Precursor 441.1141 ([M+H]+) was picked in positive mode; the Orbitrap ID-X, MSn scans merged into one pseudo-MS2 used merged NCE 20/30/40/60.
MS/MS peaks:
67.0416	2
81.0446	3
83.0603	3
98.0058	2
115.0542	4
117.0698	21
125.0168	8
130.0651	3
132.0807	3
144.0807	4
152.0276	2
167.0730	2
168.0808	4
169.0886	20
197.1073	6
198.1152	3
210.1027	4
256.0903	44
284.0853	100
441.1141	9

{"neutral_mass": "440.1074", "precursor_ion": "C22H22ClN4O2S+", "formula": "C22H21ClN4O2S", "rdbe": "14", "groups": "amide; methoxy; thioether; benzene ring; pyrimidine; aryl chloride", "smiles": "C1c2ccccc2CCN1c1ccnc(SCC(=O)Nc2cc(Cl)ccc2OC)n1"}
